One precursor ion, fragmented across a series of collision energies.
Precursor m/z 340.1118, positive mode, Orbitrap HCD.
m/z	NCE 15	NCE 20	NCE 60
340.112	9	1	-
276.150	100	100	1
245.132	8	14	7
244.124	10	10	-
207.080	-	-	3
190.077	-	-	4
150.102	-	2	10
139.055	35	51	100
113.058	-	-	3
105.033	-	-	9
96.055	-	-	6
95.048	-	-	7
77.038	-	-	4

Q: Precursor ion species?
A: [M+H]+
Q: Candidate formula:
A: C15H18FN3O3S
Q: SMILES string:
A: COc1ccc(CS(=O)(=O)c2nnc3n2CCCCC3)cc1F
